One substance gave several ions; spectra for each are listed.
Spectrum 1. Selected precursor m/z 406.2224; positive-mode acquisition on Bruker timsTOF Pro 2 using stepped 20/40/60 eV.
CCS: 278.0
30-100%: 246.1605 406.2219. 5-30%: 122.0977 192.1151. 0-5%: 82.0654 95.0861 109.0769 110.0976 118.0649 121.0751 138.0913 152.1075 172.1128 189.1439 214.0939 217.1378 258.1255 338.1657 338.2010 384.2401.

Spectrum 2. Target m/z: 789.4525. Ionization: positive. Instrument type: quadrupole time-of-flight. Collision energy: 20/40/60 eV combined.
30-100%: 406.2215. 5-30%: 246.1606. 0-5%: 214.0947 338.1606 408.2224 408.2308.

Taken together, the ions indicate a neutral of 383.2332 from 406.2224 as [M+Na]+; 383.2316 from 789.4525 as [2M+Na]+.
formula: C21H29N5O2
fragments: from the [2M+Na]+ precursor, 406.2215 C21H29N5NaO2+, 246.1606 C14H20N3O+
smiles: C1CCC(c2noc(CN3CC4CCCC4(c4nc(CC5CC5)no4)C3)n2)C1
